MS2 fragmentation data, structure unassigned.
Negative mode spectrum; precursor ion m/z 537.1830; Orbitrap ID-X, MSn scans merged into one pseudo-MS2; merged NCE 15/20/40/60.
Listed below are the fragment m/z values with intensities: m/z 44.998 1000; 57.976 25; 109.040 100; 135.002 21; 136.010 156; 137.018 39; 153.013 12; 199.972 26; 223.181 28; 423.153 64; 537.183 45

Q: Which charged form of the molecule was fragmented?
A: [M+HCOO]-
Q: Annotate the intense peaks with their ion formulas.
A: 423.153 C19H27N4O3S2-; 136.010 C6H4N2S-; 109.040 C5H5N2O-
Q: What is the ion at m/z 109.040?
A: C5H5N2O-
Q: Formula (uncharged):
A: C23H32N4O4S2
Q: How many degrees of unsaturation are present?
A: 10
Q: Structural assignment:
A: Cc1sc(-c2noc(C3CC3)n2)cc1S(=O)(=O)N1CCC(C(=O)NC2CCC(C)CC2)CC1
